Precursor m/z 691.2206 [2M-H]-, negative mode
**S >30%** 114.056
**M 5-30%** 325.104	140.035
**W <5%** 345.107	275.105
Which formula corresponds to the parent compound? C15H17F3N2O4. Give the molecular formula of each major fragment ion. 345.107 C15H16F3N2O4-; 140.035 C6H6NO3-; 114.056 C5H8NO2-. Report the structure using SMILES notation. COc1ccc(C(NC(=O)NC2CC(C(=O)O)C2)C(F)(F)F)cc1. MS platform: Bruker timsTOF Pro 2. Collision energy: 60 eV. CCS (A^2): 244.4.
